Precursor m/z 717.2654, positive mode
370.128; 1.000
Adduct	[2M+Na]+
Neutral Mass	347.1382
Formula	C19H17N5O2
Fragments	370.128 C19H17N5NaO2+
Instrument	Bruker timsTOF Pro 2
Collision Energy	20/40/60 eV combined
Ccs	254.8
